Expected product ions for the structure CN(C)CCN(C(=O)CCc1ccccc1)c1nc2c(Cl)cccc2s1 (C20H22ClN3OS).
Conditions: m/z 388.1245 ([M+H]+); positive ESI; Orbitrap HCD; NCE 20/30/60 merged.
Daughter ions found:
DOMINANT (> 30 %): 72.0806 [C4H10N+] / 211.0091 [C9H8ClN2S+] / 256.0669 [C11H15ClN3S+] / 343.0663 [C18H16ClN2OS+] / 388.1244 [C20H23ClN3OS+] | INTERMEDIATE (5–30 %): 91.0541 [C7H7+] / 105.0697 [C8H9+] | MINOR (≤ 5 %): 183.9981
